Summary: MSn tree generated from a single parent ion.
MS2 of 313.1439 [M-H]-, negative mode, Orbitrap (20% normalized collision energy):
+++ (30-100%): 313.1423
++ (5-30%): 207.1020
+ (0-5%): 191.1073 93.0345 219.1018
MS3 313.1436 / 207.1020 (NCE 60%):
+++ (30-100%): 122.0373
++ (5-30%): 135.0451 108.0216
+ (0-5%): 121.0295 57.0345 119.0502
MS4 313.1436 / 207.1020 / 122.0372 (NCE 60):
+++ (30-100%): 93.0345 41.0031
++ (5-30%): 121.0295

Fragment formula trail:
C19H21O4-, minus C7H6O gives C12H15O3-, minus C5H9O gives C7H6O2-
Q: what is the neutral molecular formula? C19H22O4. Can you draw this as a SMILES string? O=C(CCCCc1ccc(O)cc1)CCc1ccc(O)c(O)c1.
